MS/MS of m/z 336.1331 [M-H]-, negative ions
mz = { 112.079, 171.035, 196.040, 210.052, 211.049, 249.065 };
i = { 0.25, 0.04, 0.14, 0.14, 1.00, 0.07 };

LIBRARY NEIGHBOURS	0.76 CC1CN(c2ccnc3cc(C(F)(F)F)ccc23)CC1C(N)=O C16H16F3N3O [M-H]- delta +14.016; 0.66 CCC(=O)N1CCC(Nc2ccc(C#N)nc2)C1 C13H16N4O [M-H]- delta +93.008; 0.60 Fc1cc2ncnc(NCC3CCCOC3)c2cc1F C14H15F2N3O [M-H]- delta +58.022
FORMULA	C17H18F3N3O
FRAGMENTS	249.065 C13H8F3N2-, 211.049 C10H6F3N2-, 196.040 C10H5F3N-, 112.079 C6H10NO-
RDBE	9
SMILES	CNC(=O)C1(C)CCN(c2ccnc3cc(C(F)(F)F)ccc23)C1
INSTRUMENT	Bruker timsTOF Pro 2
COLLISION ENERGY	60 eV
CCS	178.9
